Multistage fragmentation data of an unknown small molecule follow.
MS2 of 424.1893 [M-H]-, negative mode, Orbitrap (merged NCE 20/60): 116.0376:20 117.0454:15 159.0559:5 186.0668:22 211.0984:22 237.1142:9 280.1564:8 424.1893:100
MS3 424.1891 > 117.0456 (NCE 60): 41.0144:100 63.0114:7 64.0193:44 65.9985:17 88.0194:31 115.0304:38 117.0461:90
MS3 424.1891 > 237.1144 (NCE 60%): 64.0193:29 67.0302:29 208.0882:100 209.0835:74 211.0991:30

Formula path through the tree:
C24H22N7O- -(C17H17N5O)-> C7H5N2-
C24H22N7O- -(C10H9N3O)-> C14H13N4-
formula	C24H23N7O
smiles	O=C(c1ccc2nc[nH]c2c1)N1CCN(c2nc(-c3ccccn3)nc3c2CCC3)CC1
